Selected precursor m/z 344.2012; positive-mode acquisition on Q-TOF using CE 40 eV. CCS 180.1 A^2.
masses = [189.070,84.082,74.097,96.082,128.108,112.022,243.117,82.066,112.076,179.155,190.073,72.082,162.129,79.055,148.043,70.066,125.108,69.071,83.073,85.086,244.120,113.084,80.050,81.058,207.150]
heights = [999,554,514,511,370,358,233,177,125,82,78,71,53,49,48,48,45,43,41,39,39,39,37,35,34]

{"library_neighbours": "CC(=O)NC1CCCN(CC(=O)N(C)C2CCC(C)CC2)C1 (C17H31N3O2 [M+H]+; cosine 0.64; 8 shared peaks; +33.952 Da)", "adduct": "[M+H]+", "formula": "C16H29N3O3S", "smiles": "CCN(CC)C(=O)C1CCN(S(=O)(=O)CC(C)(C)CC#N)CC1"}
